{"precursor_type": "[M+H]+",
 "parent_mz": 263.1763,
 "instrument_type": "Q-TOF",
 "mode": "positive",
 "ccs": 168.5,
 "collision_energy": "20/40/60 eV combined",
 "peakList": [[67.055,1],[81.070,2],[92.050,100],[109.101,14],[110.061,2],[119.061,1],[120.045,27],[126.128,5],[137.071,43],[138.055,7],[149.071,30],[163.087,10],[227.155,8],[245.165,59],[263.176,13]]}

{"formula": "C15H22N2O2", "groups": "amide; alcohol; pyridine", "name": "N-(2-cyclohexyl-2-hydroxyethyl)-6-methylpyridine-2-carboxamide", "smiles": "Cc1cccc(C(=O)NCC(O)C2CCCCC2)n1"}
